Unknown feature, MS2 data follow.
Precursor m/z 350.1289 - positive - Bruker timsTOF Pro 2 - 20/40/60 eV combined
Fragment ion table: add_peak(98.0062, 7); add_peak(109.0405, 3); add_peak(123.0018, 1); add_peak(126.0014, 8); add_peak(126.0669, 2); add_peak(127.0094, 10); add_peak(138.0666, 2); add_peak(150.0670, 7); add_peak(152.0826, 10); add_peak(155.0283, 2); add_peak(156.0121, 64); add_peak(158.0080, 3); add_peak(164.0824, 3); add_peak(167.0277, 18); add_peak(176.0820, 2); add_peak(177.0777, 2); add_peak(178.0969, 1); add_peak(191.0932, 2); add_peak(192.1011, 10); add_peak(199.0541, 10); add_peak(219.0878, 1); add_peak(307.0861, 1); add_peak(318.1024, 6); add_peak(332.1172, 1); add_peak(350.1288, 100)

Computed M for [M+H]+: 350.1289 - 1.0073 = 349.1216
Of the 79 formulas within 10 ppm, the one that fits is C15H19N5O3S (+2.2 ppm, RDBE 9).
Key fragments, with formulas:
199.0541 C8H11N2O2S+, loss of C7H9N3O
167.0277 C7H7N2OS+, loss of C8H13N3O2
156.0121 C6H6NO2S+, loss of C9H14N4O
152.0826 C7H10N3O+, loss of C8H10N2O2S
150.0670 C7H8N3O+, loss of C8H12N2O2S
126.0014 C5H4NOS+, loss of C10H16N4O2
98.0062 C4H4NS+, loss of C11H16N4O3
Identity: 4-methoxy-2-{4-[2-(methoxymethyl)-1,3-thiazole-4-carbonyl]piperazin-1-yl}pyrimidine, C15H19N5O3S, structure C(=O)(c1csc(COC)n1)N1CCN(c2nccc(OC)n2)CC1.
